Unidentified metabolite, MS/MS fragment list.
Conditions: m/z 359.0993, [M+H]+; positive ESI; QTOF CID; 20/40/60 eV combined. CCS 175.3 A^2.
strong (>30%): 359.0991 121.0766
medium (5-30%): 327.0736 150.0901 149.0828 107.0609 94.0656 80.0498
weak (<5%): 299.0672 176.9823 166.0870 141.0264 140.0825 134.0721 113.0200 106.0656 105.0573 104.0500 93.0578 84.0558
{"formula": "C14H16F2N4O3S", "smiles": "COC1CN(S(=O)(=O)c2cccc(F)c2F)CC1c1cn(C)nn1"}
